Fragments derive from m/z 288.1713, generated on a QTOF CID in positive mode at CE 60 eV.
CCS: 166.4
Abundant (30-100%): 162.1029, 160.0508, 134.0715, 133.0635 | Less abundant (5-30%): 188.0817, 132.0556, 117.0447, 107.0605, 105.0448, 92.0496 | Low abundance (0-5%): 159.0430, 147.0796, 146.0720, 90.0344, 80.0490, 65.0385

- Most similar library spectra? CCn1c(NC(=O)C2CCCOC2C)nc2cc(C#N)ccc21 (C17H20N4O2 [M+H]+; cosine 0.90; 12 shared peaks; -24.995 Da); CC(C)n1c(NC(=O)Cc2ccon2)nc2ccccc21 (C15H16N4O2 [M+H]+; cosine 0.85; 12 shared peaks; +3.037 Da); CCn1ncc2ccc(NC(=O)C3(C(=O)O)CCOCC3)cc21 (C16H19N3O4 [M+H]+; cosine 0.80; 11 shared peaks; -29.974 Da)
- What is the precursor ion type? [M+H]+
- From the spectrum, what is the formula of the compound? C16H21N3O2
- Which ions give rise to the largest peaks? 162.1029 C9H12N3+; 160.0508 C8H6N3O+; 134.0715 C7H8N3+; 132.0556 C7H6N3+; 92.0496 C6H6N+
- SMILES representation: CCn1c(NC(=O)C2CCCOC2C)nc2ccccc21
- So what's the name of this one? N-(1-ethyl-1H-1,3-benzodiazol-2-yl)-2-methyloxane-3-carboxamide
